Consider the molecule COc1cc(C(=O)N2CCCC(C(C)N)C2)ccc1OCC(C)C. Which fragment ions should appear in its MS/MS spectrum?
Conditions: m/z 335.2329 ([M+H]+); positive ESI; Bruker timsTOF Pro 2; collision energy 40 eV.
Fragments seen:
(123.044 : 8) | (151.040 : 100) | (207.102 : 5)
Collision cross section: 192.4
